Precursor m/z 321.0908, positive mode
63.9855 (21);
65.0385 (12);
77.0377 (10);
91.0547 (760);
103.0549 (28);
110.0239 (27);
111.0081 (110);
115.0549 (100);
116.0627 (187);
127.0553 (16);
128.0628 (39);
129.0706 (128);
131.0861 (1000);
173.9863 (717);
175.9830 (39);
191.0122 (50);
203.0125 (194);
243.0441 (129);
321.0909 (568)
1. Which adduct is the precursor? [M+H]+
2. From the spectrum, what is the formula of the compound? C15H16N2O4S
3. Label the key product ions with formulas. 243.0441 C9H11N2O4S+, 191.0122 C5H7N2O4S+, 173.9863 C5H4NO4S+, 131.0861 C10H11+, 129.0706 C10H9+, 116.0627 C9H8+, 115.0549 C9H7+, 91.0547 C7H7+
4. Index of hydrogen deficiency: 9
5. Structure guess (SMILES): NS(=O)(=O)c1ccc(C(=O)N2CCCC2c2ccccc2)o1
6. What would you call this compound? 5-(2-phenylpyrrolidine-1-carbonyl)furan-2-sulfonamide
7. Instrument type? Bruker timsTOF Pro 2
8. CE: 20/40/60 eV combined
9. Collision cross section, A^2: 173.2
